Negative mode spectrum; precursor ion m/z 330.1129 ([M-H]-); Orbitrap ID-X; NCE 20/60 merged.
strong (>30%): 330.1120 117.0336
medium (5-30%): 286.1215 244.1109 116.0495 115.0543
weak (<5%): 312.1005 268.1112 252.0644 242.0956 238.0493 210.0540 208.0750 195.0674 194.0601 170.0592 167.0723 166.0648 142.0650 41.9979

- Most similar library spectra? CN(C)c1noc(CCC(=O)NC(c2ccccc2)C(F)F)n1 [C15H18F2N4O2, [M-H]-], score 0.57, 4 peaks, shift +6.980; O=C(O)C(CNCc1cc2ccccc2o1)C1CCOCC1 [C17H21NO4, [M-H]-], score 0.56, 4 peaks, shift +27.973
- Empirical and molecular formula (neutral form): C21H17NO3
- Losses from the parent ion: H2O (water) to 312.1005, C6H6 (benzene) to 252.0644
- Which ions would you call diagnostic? 41.9979 = cyanate
- Can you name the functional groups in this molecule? ketone; benzene ring; pyridine
- Propose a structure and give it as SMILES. O=C1CC(c2ccccc2)Cc2[nH]c(=O)c(-c3ccccc3)c(O)c21
